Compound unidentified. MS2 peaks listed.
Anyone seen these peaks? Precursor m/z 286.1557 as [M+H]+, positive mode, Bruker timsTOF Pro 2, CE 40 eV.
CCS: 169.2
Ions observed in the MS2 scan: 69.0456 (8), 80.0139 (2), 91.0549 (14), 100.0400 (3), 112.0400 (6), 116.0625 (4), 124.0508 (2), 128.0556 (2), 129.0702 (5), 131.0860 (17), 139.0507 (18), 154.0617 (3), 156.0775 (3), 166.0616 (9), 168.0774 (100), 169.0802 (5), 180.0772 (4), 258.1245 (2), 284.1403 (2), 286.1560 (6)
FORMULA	C16H19N3O2
SMILES	COc1cc(OC)nc(N2CCC(c3ccccc3)C2)n1
